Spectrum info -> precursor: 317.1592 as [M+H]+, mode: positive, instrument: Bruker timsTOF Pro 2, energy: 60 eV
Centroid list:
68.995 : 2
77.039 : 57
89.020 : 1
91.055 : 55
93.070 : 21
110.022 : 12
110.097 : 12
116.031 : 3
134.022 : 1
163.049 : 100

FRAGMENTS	163.049 C6H6F3N2+; 93.070 C7H9+; 91.055 C7H7+
FORMULA	C14H19F3N4O
RDBE	6
GROUPS	amide, primary amine, pyrazole, trifluoromethyl
SMILES	Cn1nc(CNC(=O)C2CC3CC(N)C3C2)cc1C(F)(F)F
